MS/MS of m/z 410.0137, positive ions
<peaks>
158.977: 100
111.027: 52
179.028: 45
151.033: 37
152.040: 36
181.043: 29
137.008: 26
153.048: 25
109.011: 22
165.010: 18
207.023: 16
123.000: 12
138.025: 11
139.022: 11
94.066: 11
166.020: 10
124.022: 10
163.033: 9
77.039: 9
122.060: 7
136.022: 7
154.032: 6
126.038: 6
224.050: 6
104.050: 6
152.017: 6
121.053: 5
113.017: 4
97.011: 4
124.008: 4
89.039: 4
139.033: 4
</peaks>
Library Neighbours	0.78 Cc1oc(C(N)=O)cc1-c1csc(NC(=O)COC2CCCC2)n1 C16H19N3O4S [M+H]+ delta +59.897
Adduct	[M+H]+
Neutral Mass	409.0055
Formula	C17H13Cl2N3O3S
Smiles	Cc1oc(C(N)=O)cc1-c1csc(NC(=O)Cc2ccc(Cl)c(Cl)c2)n1
Instrument	Bruker timsTOF Pro 2
Collision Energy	60 eV
Ccs	201.2
